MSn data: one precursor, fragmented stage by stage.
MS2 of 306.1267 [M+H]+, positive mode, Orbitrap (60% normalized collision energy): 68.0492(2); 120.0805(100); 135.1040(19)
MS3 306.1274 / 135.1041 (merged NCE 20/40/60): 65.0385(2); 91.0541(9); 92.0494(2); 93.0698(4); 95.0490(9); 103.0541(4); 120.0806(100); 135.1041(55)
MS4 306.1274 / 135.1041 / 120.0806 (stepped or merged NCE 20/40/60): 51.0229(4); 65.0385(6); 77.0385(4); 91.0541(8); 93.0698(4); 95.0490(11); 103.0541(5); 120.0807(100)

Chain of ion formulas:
C15H20N3O2S+, minus C6H7N2O2S gives C9H13N+, minus CH3 gives C8H10N+
{"formula": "C15H19N3O2S", "name": "N-(2-ethyl-6-methylphenyl)-5H,6H,7H-pyrrolo[1,2-a]imidazole-3-sulfonamide", "smiles": "CCc1cccc(C)c1NS(=O)(=O)c1cnc2n1CCC2"}
